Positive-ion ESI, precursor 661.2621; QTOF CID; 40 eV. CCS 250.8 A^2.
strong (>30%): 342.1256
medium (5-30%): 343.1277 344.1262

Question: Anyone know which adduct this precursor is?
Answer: [2M+Na]+
Question: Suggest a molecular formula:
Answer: C16H21N3O2S
